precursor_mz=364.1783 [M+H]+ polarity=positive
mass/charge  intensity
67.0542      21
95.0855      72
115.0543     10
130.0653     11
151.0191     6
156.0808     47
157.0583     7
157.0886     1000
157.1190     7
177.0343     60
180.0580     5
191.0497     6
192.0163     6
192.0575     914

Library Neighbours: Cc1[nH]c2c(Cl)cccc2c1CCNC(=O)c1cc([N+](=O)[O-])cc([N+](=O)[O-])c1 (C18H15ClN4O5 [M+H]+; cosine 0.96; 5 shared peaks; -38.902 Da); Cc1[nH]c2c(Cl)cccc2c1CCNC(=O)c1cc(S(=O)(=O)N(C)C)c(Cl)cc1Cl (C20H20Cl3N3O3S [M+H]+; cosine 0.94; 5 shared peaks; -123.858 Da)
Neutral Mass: 363.1714
Candidate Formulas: C18H26N3O3P (-0.4 ppm), C19H26ClN3O2 (-0.9 ppm), C14H23F2N5O4 (-2.2 ppm); 25 CHNOPSFCl formulas within 5 ppm
Formula: C19H26ClN3O2
Fragments: 192.0575 C11H11ClN+, 157.0886 C11H11N+, 156.0808 C11H10N+, 95.0855 C7H11+
Rdbe: 8
Smiles: Cn1cc(CCNC(=O)NC2CCC(CO)CC2)c2ccc(Cl)cc21
Instrument: Orbitrap ID-X
Collision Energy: NCE 60
